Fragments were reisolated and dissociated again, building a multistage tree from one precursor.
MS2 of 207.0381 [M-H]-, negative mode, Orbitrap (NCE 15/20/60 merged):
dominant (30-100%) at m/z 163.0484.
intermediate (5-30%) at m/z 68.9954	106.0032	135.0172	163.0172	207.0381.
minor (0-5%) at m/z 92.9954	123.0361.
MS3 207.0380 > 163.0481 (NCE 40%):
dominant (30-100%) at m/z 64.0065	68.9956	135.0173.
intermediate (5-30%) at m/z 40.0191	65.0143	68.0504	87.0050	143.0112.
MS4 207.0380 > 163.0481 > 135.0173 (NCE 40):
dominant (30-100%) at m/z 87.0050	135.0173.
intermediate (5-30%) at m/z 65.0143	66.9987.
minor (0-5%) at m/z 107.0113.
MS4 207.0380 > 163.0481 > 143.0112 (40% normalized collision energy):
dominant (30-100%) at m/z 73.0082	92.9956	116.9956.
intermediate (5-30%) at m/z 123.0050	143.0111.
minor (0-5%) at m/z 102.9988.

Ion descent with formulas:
C7H6F3N2O2- -(CO2)-> C6H6F3N2- -(C2H4)-> C4H2F3N2-
Which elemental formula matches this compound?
C7H7F3N2O2
Inferred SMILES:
CCn1cc(C(=O)O)c(C(F)(F)F)n1
